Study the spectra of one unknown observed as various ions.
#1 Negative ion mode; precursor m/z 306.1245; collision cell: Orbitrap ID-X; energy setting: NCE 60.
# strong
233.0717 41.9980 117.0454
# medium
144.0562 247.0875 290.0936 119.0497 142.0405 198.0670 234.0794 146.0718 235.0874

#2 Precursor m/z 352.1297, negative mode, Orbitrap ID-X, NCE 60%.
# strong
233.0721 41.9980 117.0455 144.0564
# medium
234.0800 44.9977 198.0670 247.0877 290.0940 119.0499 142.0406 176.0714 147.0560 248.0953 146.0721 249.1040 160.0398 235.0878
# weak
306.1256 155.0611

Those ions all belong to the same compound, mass 307.1318 from 306.1245 as [M-H]-, 307.1315 from 352.1297 as [M+HCOO]-.
- What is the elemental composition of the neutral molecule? C18H17N3O2
- Major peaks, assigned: from the [M+HCOO]- precursor, 234.0800 C15H10N2O-, 233.0721 C15H9N2O-, 144.0564 C8H6N3-, 117.0455 C7H5N2-, 41.9980 CNO-
- Best-matching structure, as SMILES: COc1ccc(C2Nc3ccccc3NC3=C2C(=O)NC3)cc1
